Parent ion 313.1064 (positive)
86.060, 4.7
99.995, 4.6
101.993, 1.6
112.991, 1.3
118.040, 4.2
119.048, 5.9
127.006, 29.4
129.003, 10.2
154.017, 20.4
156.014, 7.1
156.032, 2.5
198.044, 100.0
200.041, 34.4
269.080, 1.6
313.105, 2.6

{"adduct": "[M+H]+", "candidate_formulas": "C10H20N2O7S (0.0 ppm), C13H17ClN4O3 (+0.7 ppm), C11H22ClN2O4P (-4.6 ppm), C13H19F3O3S (-5.1 ppm), C16H21FOS2 (-8.5 ppm); 56 CHNOPSFCl formulas within 10 ppm", "formula": "C13H17ClN4O3", "fragments": "198.044 C8H9ClN3O+; 154.017 C6H5ClN3+; 118.040 C6H4N3+; 86.060 C4H8NO+", "smiles": "O=C(c1nc(N2CCOCC2)ncc1Cl)N1CCOCC1", "instrument": "Bruker timsTOF Pro 2", "collision_energy": "40 eV", "ccs": "169.7"}
